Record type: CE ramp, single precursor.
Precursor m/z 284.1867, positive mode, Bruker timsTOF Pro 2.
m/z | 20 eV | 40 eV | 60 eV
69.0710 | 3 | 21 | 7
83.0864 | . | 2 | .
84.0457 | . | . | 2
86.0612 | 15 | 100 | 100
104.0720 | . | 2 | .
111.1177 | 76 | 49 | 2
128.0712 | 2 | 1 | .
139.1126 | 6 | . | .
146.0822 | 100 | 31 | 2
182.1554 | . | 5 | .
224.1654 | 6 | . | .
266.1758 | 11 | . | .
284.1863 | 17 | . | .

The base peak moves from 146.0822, C6H12NO3+, at the lowest energy to 86.0612, C4H8NO+, at the highest.
adduct: [M+H]+
fragments: 266.1758 C15H24NO3+; 146.0822 C6H12NO3+; 111.1177 C8H15+; 86.0612 C4H8NO+; 69.0710 C5H9+
formula: C15H25NO4
smiles: CCC1CCC(C(=O)N2CCOCC2CC(=O)O)CC1
